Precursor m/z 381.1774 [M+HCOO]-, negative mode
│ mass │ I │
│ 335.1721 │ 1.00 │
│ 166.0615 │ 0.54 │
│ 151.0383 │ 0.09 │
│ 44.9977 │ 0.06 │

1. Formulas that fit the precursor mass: C16H32O3S2 (-0.3 ppm), C10H25N8O3P (+1.4 ppm), C16H24N4O4 (-1.7 ppm), C17H25FN4S (+2.4 ppm); 12 CHNOPSFCl formulas within 5 ppm
2. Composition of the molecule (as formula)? C16H24N4O4
3. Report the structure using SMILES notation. COc1ncc(NC(=O)NC2CC(C)(C)OC2(C)C)cc1C(N)=O
4. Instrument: Orbitrap ID-X
5. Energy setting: 20% (normalized)
